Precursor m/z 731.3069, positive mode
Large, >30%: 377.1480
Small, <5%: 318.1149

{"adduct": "[2M+Na]+", "neutral_mass": "354.1580", "formula": "C20H22N2O4", "precursor_ion": "C40H44N4NaO8+", "fragments": "377.1480 C20H22N2NaO4+", "instrument": "Bruker timsTOF Pro 2", "collision_energy": "stepped 20/40/60 eV", "ccs": "272.2"}
